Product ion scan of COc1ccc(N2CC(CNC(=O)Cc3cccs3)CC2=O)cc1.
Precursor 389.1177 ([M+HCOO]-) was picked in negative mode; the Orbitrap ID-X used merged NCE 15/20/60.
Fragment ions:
44.9977 100%
97.0111 7% C5H5S-
343.1118 34% C18H19N2O3S-
